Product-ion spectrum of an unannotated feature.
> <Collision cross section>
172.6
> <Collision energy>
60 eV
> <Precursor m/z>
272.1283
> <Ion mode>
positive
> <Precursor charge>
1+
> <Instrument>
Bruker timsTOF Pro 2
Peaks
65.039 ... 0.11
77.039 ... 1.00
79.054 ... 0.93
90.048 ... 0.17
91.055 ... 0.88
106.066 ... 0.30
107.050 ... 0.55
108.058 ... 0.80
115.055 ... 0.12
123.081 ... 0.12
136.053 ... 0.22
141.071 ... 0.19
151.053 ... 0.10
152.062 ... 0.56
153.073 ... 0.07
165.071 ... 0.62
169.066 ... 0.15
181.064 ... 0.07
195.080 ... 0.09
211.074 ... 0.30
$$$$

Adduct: [M+H]+
Molecular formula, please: C16H17NO3
Best-matching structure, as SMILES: COc1cc(C)ccc1OCc1ccc(C(N)=O)cc1
